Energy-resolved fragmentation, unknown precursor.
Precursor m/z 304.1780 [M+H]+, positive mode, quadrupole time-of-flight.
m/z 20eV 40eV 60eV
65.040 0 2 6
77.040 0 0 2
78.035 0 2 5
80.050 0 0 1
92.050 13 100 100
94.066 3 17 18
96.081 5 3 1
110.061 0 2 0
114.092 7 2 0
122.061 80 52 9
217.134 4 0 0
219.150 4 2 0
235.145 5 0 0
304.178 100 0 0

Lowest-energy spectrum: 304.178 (C15H22N5O2+) on top. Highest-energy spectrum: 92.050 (C6H6N+) on top.
List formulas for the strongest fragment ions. 122.061 C7H8NO+; 94.066 C6H8N+; 92.050 C6H6N+. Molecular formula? C15H21N5O2. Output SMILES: n1(CC2(O)CCCN(Cc3cccnc3OC)C2)ccnn1.
